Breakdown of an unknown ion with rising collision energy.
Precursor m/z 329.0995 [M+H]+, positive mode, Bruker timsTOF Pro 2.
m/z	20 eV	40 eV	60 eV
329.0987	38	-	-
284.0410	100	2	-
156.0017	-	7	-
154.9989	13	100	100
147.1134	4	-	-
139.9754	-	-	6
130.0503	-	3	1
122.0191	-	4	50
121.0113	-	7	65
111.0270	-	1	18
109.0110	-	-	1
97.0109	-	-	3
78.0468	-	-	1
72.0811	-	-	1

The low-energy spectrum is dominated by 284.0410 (C12H14NO3S2+), the high-energy spectrum by 154.9989 (C7H7S2+).
1. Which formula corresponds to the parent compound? C14H20N2O3S2
2. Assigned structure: CN(C)CCN(CC(=O)O)C(=O)C1SCCc2sccc21
3. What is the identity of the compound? 2-{N-[2-(dimethylamino)ethyl]-1-{4H,6H,7H-thieno[3,2-c]thiopyran-4-yl}formamido}acetic acid
